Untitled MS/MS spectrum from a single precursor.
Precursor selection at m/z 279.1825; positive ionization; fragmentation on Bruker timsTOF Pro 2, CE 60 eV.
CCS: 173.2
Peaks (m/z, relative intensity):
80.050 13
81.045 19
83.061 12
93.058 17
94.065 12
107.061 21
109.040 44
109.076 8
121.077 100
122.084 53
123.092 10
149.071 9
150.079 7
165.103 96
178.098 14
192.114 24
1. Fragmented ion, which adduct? [M+H]+
2. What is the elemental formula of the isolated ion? C14H23N4O2+
3. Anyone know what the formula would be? C14H22N4O2
4. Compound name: 3-tert-butyl-1-methyl-N-(1-methyl-2-oxopyrrolidin-3-yl)-1H-pyrazole-5-carboxamide
5. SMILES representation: CN1CCC(NC(=O)c2cc(C(C)(C)C)nn2C)C1=O
